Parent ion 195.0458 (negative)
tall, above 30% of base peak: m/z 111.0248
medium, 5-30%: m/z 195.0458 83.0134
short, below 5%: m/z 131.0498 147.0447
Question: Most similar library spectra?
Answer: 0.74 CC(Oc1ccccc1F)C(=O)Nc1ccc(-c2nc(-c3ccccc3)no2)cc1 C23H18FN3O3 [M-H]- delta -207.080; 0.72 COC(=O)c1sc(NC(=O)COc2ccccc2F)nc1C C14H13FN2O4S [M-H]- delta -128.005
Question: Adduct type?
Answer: [M-H]-
Question: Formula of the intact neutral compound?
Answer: C10H9FO3
Question: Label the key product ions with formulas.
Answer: 147.0447 C9H7O2-; 131.0498 C9H7O-; 111.0248 C6H4FO-; 83.0134 C4H3O2-
Question: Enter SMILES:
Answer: O=C(O)C1(Oc2ccccc2F)CC1
Question: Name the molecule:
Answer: 1-(2-Fluorophenoxy)cyclopropanecarboxylic acid
Question: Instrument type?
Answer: Orbitrap ID-X
Question: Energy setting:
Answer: 15% (normalized)
